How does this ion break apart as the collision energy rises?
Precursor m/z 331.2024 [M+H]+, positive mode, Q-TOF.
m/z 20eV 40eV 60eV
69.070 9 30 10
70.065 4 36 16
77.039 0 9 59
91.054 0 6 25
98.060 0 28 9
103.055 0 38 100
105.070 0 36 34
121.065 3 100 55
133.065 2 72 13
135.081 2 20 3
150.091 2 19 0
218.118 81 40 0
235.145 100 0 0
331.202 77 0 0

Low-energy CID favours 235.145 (C13H19N2O2+), whereas high-energy CID favours 103.055 (C8H7+).
fragments	235.145 C13H19N2O2+; 218.118 C13H16NO2+; 150.091 C9H12NO+; 135.081 C9H11O+; 133.065 C9H9O+; 121.065 C8H9O+; 105.070 C8H9+; 103.055 C8H7+
formula	C19H26N2O3
smiles	CC1CC(C(=O)NCCc2ccc(OCC(=O)NC3CC3)cc2)C1
